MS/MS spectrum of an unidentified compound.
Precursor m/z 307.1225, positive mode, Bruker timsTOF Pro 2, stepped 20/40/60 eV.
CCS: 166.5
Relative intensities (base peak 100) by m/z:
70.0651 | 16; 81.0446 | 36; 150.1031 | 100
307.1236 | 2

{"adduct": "[M+H]+", "formula": "C14H18N4O2S", "smiles": "CCOC(=O)c1csc(C2CCCN2Cc2cc[nH]n2)n1"}
